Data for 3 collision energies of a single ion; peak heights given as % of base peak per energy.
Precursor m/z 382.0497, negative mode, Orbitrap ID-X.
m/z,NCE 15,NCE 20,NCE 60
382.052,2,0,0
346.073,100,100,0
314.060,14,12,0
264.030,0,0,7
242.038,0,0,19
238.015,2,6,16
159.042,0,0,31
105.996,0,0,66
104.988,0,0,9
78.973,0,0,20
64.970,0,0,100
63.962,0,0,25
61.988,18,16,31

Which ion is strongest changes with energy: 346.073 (C15H15F3NO3S-) at the low end, 64.970 (HO2S-) at the high end.
{"adduct": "[M+Cl]-", "fragments": "346.073 C15H15F3NO3S-, 105.996 C2H4NO2S-, 78.973 HNO2S-, 64.970 HO2S-, 63.962 O2S-", "formula": "C15H16F3NO3S", "smiles": "CC(Cc1ccco1)NS(=O)(=O)Cc1ccc(C(F)(F)F)cc1"}
